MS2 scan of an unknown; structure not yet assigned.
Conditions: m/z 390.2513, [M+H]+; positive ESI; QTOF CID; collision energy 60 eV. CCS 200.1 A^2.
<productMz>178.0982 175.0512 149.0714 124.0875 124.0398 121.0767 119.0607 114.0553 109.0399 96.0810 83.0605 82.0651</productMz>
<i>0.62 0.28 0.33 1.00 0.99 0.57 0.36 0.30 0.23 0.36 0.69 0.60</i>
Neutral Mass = 389.2427
Formula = C20H31N5O3
Smiles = CN1C(=O)CC(C(=O)N2CCC(C)(N3CCOCC3)CC2)C1c1nccn1C
